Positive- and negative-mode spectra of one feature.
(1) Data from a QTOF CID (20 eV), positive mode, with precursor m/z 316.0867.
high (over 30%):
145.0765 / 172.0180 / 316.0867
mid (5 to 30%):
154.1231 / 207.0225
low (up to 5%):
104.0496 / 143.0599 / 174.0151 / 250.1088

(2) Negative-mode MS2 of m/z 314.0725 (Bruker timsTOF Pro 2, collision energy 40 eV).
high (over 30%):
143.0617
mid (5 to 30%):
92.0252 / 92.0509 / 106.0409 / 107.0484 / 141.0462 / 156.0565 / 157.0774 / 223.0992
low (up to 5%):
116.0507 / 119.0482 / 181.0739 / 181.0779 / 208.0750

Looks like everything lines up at 315.0794 from 316.0867 as [M+H]+, 315.0798 from 314.0725 as [M-H]- neutral.
Q: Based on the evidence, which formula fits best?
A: C14H13N5O2S
Q: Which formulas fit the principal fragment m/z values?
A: from the [M+H]+ precursor, 207.0225 C9H7N2O2S+, 145.0765 C9H9N2+
Q: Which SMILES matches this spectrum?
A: Cc1ccnc(NS(=O)(=O)c2cnn(-c3ccccc3)c2)n1
Q: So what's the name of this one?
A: N-(4-methylpyrimidin-2-yl)-1-phenyl-1H-pyrazole-4-sulfonamide
